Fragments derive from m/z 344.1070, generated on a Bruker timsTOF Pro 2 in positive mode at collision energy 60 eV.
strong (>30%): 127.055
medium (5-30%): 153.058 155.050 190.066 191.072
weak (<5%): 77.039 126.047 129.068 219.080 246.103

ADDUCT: [M+H]+
NEUTRAL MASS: 343.0991
PRECURSOR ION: C17H18N3O3S+
FRAGMENTS: 155.050 C11H7O+; 127.055 C10H7+
FORMULA: C17H17N3O3S
RDBE: 11
GROUPS: amide, benzene ring, pyrazole
SMILES: CS(=O)(=O)CCn1ccc(NC(=O)c2ccc3ccccc3c2)n1
